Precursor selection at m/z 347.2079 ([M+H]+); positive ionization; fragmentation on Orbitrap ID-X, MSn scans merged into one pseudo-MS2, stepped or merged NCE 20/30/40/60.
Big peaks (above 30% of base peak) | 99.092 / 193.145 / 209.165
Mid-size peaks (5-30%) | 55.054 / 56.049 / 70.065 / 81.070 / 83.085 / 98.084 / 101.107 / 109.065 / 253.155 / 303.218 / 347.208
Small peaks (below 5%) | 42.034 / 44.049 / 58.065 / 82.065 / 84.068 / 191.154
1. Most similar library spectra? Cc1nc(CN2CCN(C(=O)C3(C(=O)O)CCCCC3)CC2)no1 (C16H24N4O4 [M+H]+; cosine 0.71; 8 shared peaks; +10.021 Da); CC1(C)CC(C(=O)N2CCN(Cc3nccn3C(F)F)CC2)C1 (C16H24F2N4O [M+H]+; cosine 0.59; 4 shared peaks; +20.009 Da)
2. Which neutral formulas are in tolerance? C18H26N4O3 (+0.4 ppm), C16H28F2N4S (+1.0 ppm), C11H26N10OS (-1.6 ppm), C15H30ClF3N2O (+2.2 ppm); 17 CHNOPSFCl formulas within 5 ppm
3. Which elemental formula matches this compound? C18H26N4O3
4. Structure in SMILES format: O=C(O)C(C(=O)N1CCN(CCc2cnccn2)CC1)C1CCCC1
